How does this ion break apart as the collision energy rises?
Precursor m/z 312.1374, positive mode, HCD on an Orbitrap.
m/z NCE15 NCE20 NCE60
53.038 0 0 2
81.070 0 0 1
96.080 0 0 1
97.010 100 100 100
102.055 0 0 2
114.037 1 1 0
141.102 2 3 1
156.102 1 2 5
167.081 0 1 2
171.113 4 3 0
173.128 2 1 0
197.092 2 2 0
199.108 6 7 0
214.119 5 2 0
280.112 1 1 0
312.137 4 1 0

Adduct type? [M+H]+. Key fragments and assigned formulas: 97.010 C5H5S+. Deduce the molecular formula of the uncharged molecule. C14H21N3O3S. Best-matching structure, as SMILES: COC(=O)N1CCC(CNC(=O)NCc2cccs2)CC1.
